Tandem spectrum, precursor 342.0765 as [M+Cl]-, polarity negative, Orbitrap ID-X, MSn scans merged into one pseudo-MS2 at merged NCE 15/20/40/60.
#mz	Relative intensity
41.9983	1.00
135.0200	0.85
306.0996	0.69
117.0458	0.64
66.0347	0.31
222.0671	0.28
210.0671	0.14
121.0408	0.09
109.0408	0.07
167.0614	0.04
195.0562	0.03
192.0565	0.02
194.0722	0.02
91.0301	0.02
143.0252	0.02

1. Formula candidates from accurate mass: C16H13N5O2 (+0.6 ppm), C11H14ClN9 (+3.4 ppm), C7H19ClFN5O5 (+4.0 ppm); 20 CHNOPSFCl formulas within 5 ppm
2. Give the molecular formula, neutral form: C16H13N5O2
3. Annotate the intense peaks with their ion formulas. 306.0996 C16H12N5O2-; 222.0671 C13H8N3O-; 210.0671 C12H8N3O-; 121.0408 C6H5N2O-; 117.0458 C7H5N2-; 109.0408 C5H5N2O-; 66.0347 C4H4N-; 41.9983 CNO-
4. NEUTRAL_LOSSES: ClH (hydrogen chloride) to 306.0996
5. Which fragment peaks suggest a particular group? 41.9983 = cyanate
6. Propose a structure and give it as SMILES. Cc1nc(Cn2cccc2C(=O)Nc2cccc(C#N)c2)no1
